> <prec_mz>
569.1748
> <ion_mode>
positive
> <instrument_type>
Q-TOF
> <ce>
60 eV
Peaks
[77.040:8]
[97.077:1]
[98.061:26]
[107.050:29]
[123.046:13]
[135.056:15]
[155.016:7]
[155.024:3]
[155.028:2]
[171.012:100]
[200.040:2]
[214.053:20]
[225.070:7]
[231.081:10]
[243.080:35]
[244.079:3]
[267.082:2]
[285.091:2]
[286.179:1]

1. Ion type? [2M+H]+
2. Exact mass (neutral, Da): 284.0831
3. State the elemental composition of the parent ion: C24H33N4O8S2+
4. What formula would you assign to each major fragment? 243.080 C10H15N2O3S+; 214.053 C9H12NO3S+; 171.012 C7H7O3S+; 155.016 C7H7O2S+; 107.050 C7H7O+; 98.061 C5H8NO+; 77.040 C6H5+
5. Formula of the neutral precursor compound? C12H16N2O4S
6. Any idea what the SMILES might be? COc1ccc(S(=O)(=O)N2CCNC(=O)CC2)cc1
7. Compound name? 1-(4-methoxybenzenesulfonyl)-1,4-diazepan-5-one
